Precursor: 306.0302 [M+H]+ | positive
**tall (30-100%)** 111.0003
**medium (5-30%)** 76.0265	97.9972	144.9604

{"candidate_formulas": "C9H14Cl2FNO5 (-1.3 ppm), C12H13Cl2NO4 (+2.5 ppm), C10H6F3N3O5 (-9.9 ppm); 67 CHNOPSFCl formulas within 10 ppm", "formula": "C12H13Cl2NO4", "fragments": "144.9604 C6H3Cl2+; 111.0003 C6H4Cl+", "name": "3-[2-(2,4-dichlorophenoxy)acetamido]-2-methylpropanoic acid", "smiles": "CC(CNC(=O)COc1ccc(Cl)cc1Cl)C(=O)O", "instrument": "Bruker timsTOF Pro 2", "collision_energy": "60 eV", "ccs": "165.7"}
